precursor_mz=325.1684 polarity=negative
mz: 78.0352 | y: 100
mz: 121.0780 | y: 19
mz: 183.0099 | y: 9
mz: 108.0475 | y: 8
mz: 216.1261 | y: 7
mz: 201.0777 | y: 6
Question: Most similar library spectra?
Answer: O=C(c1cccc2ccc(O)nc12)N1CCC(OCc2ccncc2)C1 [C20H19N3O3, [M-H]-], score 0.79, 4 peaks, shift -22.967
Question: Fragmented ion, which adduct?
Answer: [M-H]-
Question: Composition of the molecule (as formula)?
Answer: C18H22N4O2
Question: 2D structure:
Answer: O=C(c1[nH]nc2c1CCCC2)N1CCC(OCc2ccncc2)C1
Question: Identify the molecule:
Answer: 3-{3-[(pyridin-4-yl)methoxy]pyrrolidine-1-carbonyl}-4,5,6,7-tetrahydro-2H-indazole
Question: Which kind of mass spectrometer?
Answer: Bruker timsTOF Pro 2
Question: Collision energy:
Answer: 60 eV
Question: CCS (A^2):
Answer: 182.1
